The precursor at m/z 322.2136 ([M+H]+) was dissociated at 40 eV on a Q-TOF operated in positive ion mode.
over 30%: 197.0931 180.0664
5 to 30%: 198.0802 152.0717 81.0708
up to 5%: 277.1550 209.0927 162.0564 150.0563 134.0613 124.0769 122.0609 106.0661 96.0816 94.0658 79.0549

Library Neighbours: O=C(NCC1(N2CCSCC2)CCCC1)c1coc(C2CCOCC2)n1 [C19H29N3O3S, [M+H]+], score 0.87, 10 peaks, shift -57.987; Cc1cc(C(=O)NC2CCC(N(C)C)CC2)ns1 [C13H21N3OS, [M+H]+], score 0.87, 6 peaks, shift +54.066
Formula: C17H27N3O3
Name: N-{[1-(dimethylamino)cyclopentyl]methyl}-2-(oxan-4-yl)-1,3-oxazole-4-carboxamide
Smiles: CN(C)C1(CNC(=O)c2coc(C3CCOCC3)n2)CCCC1
